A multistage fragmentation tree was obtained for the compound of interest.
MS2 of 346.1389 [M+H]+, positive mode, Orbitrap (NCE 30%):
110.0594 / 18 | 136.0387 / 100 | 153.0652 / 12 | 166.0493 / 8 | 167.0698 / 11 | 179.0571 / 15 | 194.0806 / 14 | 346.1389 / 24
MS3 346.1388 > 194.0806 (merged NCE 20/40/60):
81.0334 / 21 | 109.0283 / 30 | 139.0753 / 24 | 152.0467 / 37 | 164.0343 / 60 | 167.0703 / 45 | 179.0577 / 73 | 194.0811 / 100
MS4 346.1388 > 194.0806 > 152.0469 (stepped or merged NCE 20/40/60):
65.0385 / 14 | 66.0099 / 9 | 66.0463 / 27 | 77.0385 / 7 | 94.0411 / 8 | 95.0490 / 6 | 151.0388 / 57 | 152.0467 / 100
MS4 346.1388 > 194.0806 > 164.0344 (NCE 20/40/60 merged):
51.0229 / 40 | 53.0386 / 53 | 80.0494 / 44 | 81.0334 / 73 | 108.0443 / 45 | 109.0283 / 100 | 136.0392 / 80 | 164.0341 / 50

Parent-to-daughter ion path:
C17H20N3O5+ -(C7H8N2O2)-> C10H12NO3+ -(C2H4N)-> C8H8O3+
C17H20N3O5+ -(C7H8N2O2)-> C10H12NO3+ -(C2H6)-> C8H6NO3+
Question: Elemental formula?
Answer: C17H19N3O5
Question: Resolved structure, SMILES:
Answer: COc1cc(OC)c(OC)cc1C=NNC(=O)c1ccc(=O)n(C)c1
